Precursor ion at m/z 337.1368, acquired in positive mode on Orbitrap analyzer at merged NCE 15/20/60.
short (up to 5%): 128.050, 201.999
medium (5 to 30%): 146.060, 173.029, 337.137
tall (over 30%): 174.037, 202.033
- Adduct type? [M+H]+
- Mass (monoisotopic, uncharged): 336.1296
- Best-matching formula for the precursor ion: C20H21N2OS+
- Peak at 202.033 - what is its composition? C11H8NOS+
- Anyone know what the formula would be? C20H20N2OS
- Name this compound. 2-(1-isoquinolinylsulfanyl)-N-mesitylacetamide
- SMILES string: Cc1cc(C)c(NC(=O)CSc2nccc3ccccc23)c(C)c1
